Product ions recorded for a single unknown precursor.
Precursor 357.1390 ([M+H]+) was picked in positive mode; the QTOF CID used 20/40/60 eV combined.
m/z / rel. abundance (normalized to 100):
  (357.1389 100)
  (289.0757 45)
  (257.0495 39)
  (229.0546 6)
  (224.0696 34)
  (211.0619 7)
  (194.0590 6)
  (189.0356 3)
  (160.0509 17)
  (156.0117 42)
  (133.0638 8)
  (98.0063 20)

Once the [M+H]+ adduct is accounted for, M = 357.1390 - 1.0073 = 356.1317 Da.
We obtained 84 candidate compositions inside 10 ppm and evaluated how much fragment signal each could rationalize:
C16H25N2O3PS -1.8 ppm, 83%
C16H14F2N8 +2.2 ppm, 90%
C18H20N4O2S +2.9 ppm, 100%
C13H21ClN8S +5.3 ppm, 95%
The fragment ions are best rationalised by C18H20N4O2S (delta +2.9 ppm, RDBE 11).
So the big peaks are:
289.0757 C13H13N4O2S+, loss of C5H8
257.0495 C12H9N4OS+, loss of C6H12O
229.0546 C11H9N4S+, loss of C7H12O2
160.0509 C8H6N3O+, loss of C10H15NOS
156.0117 C6H6NO2S+, loss of C12H15N3
98.0063 C4H4NS+, loss of C14H17N3O2
Structural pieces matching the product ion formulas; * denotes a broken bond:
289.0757 *n1c(NC(=O)c2csc(COC)n2)nc2ccccc21
257.0495 *Cc1nc(C(=O)Nc2nc3ccccc3n2*)cs1
160.0509 *C(=O)Nc1nc2ccccc2n1*
156.0117 *C(=O)c1csc(COC)n1
Identified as C1(n2c(NC(=O)c3csc(COC)n3)nc3ccccc32)CCCC1 (molecular formula C18H20N4O2S).
